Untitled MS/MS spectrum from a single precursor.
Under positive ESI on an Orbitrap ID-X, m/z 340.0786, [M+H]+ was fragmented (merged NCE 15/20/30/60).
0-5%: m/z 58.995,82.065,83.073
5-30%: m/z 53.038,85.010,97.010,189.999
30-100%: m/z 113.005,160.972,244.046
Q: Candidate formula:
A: C14H17N3O3S2
Q: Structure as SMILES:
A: Cc1ccc(S(=O)(=O)N2CCCC(Oc3ncccn3)C2)s1
